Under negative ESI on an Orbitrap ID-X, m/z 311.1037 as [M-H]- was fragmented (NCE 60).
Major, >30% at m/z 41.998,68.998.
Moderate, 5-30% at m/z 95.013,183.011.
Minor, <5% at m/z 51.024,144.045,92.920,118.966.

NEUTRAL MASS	312.1110
PRECURSOR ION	C17H15N2O4-
FORMULA	C17H16N2O4
CLASS	Indoles
NAME	Piromelatine
SMILES	COc1ccc2[nH]cc(CCNC(=O)c3cc(=O)cco3)c2c1
